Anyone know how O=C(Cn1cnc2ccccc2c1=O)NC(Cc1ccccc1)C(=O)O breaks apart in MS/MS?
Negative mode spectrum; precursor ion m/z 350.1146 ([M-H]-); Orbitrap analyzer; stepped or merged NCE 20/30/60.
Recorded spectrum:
minor (below 5%): 72.0082, 92.0496, 177.0656, 306.1226 | intermediate (5-30%): 41.9979, 102.0339, 132.0443, 147.0439, 158.0472, 164.0703, 202.0606, 263.1170 | dominant (above 30% of base peak): 145.0395, 159.0551, 350.1122
